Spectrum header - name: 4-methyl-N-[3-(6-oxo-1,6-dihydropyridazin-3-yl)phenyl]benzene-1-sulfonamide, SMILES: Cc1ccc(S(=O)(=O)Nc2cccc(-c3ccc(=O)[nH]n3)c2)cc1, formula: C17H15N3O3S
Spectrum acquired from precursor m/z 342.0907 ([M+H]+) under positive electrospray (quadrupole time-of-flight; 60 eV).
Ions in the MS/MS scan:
78.047 6 C6H6+
79.042 5
80.050 4
91.055 4 C7H7+
103.055 13
104.050 9
104.062 6
105.058 17
130.066 38
131.061 35
132.045 4
132.069 14
133.054 6
134.049 12
158.072 5 C9H8N3+
159.056 12
160.064 100
172.052 10
186.067 29 C10H8N3O+
187.074 15
Ion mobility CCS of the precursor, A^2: 183.4
